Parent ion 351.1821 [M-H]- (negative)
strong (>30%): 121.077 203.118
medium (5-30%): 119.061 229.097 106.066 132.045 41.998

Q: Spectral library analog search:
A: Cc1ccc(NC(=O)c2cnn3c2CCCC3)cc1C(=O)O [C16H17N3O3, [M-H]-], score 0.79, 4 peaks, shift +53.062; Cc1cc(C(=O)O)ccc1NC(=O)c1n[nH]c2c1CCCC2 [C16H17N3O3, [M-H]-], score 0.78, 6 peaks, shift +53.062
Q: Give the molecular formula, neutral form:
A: C20H24N4O2
Q: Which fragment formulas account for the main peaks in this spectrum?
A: 229.097 C13H13N2O2-, 203.118 C12H15N2O-, 132.045 C8H6NO-, 121.077 C7H9N2-, 119.061 C7H7N2-, 106.066 C7H8N-, 41.998 CNO-
Q: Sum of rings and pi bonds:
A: 11
Q: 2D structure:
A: Cc1ccc(C(=O)NCC2CC2)cc1NC(=O)c1cnn2c1CCCC2
Q: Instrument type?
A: Orbitrap ID-X
Q: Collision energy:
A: 45% (normalized)
